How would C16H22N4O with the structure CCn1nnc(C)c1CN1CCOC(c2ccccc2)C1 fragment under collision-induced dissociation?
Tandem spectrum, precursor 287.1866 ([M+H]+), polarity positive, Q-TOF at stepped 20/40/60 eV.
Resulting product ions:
84.0558, 15 (C3H6N3+) | 91.0547, 33 (C7H7+) | 105.0705, 22 (C8H9+) | 112.0877, 25 (C5H10N3+) | 124.0876, 23 (C6H10N3+) | 146.0972, 31 (C10H12N+) | 176.1078, 100 (C11H14NO+) | 287.1871, 93 (C16H23N4O+)
CCS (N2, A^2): 172.0
